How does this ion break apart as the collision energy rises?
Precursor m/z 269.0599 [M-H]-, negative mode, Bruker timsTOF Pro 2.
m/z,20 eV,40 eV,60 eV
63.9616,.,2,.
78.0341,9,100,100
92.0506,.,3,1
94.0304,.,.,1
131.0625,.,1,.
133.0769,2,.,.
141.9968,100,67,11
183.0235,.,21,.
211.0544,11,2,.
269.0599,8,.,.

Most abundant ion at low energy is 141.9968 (C5H4NO2S-); at high energy it is 78.0341 (C5H4N-).
Question: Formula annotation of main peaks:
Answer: 211.0544 C9H11N2O2S-, 183.0235 C7H7N2O2S-, 141.9968 C5H4NO2S-, 78.0341 C5H4N-
Question: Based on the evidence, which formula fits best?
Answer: C11H14N2O4S
Question: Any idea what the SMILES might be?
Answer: O=C(O)CN(C1CCC1)S(=O)(=O)c1cccnc1
Question: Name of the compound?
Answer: 2-(N-cyclobutylpyridine-3-sulfonamido)acetic acid
